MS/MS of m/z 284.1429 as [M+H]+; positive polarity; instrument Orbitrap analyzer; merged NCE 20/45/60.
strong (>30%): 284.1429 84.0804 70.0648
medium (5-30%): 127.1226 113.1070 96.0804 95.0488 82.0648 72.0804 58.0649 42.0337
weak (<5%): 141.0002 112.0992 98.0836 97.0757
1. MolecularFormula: C13H21N3O2S
2. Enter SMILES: CN1CCN(C)C(CNS(=O)(=O)c2ccccc2)C1
3. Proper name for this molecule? N-[(1,4-dimethylpiperazin-2-yl)methyl]benzenesulfonamide
